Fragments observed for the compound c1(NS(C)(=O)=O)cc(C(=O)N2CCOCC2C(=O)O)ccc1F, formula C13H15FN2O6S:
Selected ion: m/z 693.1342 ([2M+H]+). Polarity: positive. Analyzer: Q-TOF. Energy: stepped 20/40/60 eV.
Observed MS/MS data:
1) 86.061, 6 C4H8NO+
2) 216.013, 100 C8H7FNO3S+
3) 301.066, 9 C12H14FN2O4S+
